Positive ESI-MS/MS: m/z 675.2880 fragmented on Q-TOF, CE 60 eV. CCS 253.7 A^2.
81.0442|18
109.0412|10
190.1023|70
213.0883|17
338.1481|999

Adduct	[2M+H]+
Neutral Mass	337.1402
Formula	C17H18F3N3O
Precursor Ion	C34H37F6N6O2+
Fragments	190.1023 C12H13FN+
Smiles	O=C(Cn1ccnc1)NC1CCCC1c1ccccc1C(F)(F)F
